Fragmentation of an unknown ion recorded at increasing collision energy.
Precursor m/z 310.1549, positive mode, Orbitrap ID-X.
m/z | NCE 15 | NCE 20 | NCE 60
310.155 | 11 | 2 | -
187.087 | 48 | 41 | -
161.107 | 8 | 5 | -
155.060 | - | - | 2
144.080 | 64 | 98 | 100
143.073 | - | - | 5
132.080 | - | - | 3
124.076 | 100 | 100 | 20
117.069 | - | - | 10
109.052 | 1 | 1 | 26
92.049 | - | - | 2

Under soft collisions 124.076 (C7H10NO+) leads; under hard collisions 144.080 (C10H10N+) leads.
ADDUCT: [M+H]+
FRAGMENTS: 187.087 C11H11N2O+; 144.080 C10H10N+; 124.076 C7H10NO+; 109.052 C6H7NO+
FORMULA: C18H19N3O2
SMILES: c12ccccc1[nH]cc2CCNC(=O)Nc1ccccc1OC
